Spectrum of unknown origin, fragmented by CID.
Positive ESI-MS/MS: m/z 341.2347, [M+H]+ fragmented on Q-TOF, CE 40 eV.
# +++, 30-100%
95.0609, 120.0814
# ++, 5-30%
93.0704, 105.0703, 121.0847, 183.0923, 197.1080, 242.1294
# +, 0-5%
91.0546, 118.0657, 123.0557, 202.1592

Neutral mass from [M+H]+: 341.2347 - 1.0073 = 340.2274 Da.
Even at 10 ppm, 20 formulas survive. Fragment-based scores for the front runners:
C17H29FN4O2 -0.1 ppm, 86%
C18H33N2O2P -1.6 ppm, 81%
C20H28N4O +3.3 ppm, 95%
C17H32N4OS -6.6 ppm, 81%
The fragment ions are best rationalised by C20H28N4O (delta +3.3 ppm, RDBE 9).
Can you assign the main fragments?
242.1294 C14H16N3O+, loss of C6H13N
202.1592 C14H20N+, loss of C6H9N3O
197.1080 C13H13N2+, loss of C7H16N2O
183.0923 C12H11N2+, loss of C8H18N2O
120.0814 C8H10N+, loss of C12H19N3O
118.0657 C8H8N+, loss of C12H21N3O
105.0703 C8H9+, loss of C12H20N4O
95.0609 C5H7N2+, loss of C15H22N2O
93.0704 C7H9+, loss of C13H20N4O
Bond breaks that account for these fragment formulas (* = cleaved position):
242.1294 *Cc1ccccc1CNC(=O)Cc1cnn(C)c1
202.1592 *Cc1ccccc1CN1CCCCCC1
120.0814 *Cc1ccccc1CN*
118.0657 *Cc1ccccc1CN*
In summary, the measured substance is Cn1cc(CC(=O)NCc2ccccc2CN2CCCCCC2)cn1, of composition C20H28N4O.
